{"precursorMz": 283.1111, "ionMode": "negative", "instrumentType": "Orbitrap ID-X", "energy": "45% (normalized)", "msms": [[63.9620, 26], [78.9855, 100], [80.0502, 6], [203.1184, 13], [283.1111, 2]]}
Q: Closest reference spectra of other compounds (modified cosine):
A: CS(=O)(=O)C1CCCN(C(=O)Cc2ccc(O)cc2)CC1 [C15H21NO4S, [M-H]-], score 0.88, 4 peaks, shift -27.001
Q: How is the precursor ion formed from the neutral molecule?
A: [M-H]-
Q: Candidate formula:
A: C13H20N2O3S
Q: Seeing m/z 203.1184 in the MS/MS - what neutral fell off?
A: CH4O2S
Q: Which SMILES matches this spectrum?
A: c1(C(=O)N2CCCC(S(C)(=O)=O)CC2)cc[nH]c1C
